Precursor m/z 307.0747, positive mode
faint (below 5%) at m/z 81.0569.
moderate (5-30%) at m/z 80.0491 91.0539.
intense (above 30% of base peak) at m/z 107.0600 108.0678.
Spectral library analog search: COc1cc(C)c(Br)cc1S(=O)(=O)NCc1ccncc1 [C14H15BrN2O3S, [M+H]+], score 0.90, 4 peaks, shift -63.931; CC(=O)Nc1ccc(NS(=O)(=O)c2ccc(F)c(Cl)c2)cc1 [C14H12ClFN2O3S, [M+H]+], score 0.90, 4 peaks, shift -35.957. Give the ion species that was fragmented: [M+H]+. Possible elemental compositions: C14H14N2O4S (0.0 ppm), C9H21Cl2N2O3P (+2.4 ppm), C7H11F5N6S (-3.9 ppm), C15H15FN2S2 (+4.4 ppm); 37 CHNOPSFCl formulas within 5 ppm. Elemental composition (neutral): C14H14N2O4S. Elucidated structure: Nc1ccc(NS(=O)(=O)c2ccc3c(c2)OCCO3)cc1. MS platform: Orbitrap ID-X. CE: NCE 60.
